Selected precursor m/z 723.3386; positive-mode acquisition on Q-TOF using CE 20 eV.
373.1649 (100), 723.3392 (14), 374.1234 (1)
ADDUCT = [2M+Na]+
FORMULA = C20H22N4O2
